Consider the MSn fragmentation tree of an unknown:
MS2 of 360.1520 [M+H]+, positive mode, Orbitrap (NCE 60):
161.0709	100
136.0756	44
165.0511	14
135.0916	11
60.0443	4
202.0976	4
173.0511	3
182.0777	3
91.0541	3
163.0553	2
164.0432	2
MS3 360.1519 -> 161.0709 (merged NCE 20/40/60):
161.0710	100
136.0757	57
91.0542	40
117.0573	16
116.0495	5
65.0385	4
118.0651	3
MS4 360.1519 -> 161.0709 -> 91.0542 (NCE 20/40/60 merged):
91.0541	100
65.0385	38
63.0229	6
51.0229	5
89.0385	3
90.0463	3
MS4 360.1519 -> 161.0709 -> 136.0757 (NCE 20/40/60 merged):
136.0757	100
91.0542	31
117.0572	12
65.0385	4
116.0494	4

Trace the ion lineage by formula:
C19H20F2N3O2+ -(C10H11F2NO)-> C9H9N2O+
1. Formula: C19H19F2N3O2
2. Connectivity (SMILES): O=C(Nc1ccc2c(n1)CCC2)N1CC(O)CC1c1ccc(F)c(F)c1
